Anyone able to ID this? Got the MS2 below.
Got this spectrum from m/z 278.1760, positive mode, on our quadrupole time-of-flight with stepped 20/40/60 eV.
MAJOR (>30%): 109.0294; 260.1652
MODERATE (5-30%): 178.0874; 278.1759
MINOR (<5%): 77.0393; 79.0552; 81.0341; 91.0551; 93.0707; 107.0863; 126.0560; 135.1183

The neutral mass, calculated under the [M+H]+ assumption, is 278.1760 - 1.0073 = 277.1687 Da.
Even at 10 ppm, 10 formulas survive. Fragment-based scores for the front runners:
C16H23NO3 +3.4 ppm, 100%
C11H24ClN5O +6.4 ppm, 92%
C9H20FN7O2 +8.9 ppm, 47%
C16H23NO3 explains the most fragment signal, so it is taken as the formula (+3.4 ppm, 6 rings plus double bonds).
Going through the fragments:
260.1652 C16H22NO2+, loss of water (H2O)
178.0874 C10H12NO2+, loss of C6H12O
135.1183 C10H15+, loss of C6H9NO3
109.0294 C6H5O2+, loss of C10H19NO
81.0341 C5H5O+, loss of C11H19NO2
Portions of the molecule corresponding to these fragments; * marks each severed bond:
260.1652 *C1CCCCC1C1CCCN1C(=O)c1coc(C)c1
178.0874 *C1CCCN1C(=O)c1coc(C)c1
109.0294 *C(=O)c1coc(C)c1
81.0341 *c1coc(C)c1
In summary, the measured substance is Cc1cc(C(=O)N2CCCC2C2CCCCC2O)co1, of composition C16H23NO3.
